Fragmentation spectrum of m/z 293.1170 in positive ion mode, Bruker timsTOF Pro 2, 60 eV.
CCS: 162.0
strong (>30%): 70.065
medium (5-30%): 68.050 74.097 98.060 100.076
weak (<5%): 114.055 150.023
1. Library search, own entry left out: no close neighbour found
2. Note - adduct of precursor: [M+H]+
3. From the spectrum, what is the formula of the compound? C11H20N2O5S
4. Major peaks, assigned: 100.076 C5H10NO+, 98.060 C5H8NO+, 70.065 C4H8N+
5. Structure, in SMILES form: CCN(CC)S(=O)(=O)CC(=O)N1CCCC1C(=O)O
6. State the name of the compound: (2R)-1-[2-(diethylsulfamoyl)acetyl]pyrrolidine-2-carboxylic acid
